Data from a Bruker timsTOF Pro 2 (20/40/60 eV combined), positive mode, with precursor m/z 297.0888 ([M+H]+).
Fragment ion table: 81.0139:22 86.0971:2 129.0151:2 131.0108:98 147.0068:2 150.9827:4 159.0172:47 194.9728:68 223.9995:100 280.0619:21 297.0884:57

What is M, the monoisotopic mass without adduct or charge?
296.0806
Propose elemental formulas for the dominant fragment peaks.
280.0619 C11H13F3NO2S+; 223.9995 C7H5F3NO2S+; 194.9728 C6H2F3O2S+; 150.9827 C5H2F3S+; 131.0108 C6H2F3+
Write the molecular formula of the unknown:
C11H15F3N2O2S
How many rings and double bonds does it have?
4
Functional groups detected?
primary amine, sulfonamide, benzene ring, aryl fluoride
What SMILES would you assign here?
CCCC(N)CNS(=O)(=O)c1cc(F)c(F)c(F)c1
